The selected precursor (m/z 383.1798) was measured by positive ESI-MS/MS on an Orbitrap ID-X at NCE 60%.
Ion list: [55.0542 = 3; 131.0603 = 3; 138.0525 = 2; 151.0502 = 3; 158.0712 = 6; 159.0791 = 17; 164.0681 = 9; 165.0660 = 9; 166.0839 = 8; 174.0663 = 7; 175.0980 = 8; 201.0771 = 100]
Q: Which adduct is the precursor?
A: [M+H]+
Q: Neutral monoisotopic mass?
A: 382.1729
Q: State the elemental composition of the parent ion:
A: C17H22F3N6O+
Q: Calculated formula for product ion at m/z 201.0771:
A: C10H9N4O+
Q: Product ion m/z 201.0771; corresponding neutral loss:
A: C7H13F3N2
Q: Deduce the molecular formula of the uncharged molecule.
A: C17H21F3N6O
Q: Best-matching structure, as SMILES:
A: O=C(NCc1ccnc(-n2ccnc2)c1)NCC1CCN(CC(F)(F)F)C1
